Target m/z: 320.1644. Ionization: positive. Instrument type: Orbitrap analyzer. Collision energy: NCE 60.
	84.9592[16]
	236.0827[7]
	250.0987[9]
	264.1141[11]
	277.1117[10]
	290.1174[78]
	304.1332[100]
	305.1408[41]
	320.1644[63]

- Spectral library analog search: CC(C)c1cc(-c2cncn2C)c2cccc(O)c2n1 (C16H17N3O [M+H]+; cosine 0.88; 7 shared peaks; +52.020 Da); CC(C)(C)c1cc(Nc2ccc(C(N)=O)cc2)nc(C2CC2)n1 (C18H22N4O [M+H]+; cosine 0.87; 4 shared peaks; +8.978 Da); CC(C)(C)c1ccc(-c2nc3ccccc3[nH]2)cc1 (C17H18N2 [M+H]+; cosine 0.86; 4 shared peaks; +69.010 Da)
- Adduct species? [M+H]+
- Molecule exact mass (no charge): 319.1572
- State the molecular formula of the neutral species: C21H21NO2
- Major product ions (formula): 305.1408 C20H19NO2+, 304.1332 C20H18NO2+, 290.1174 C19H16NO2+
- To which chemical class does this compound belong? Benzenoids / Phenanthrenes and derivatives
- Annotated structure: Cc1nc2c(o1)c1c3c(ccc1c1occ(C)c21)C(C)(C)CCC3
- What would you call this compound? Neosalvianen
- Occurrence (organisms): Salvia yunnanensis, Salvia miltiorrhiza
